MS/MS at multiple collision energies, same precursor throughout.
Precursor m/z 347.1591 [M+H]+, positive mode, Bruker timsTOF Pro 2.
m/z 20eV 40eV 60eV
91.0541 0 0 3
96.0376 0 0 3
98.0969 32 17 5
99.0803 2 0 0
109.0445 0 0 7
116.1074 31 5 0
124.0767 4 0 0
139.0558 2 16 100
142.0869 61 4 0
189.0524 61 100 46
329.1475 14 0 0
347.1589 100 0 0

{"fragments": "329.1475 C16H20F3N2O2+; 189.0524 C9H8F3O+; 142.0869 C7H12NO2+; 116.1074 C6H14NO+; 98.0969 C6H12N+", "formula": "C16H21F3N2O3", "smiles": "COc1ccc(C(NC(=O)N2CCC(C(C)O)C2)C(F)(F)F)cc1"}
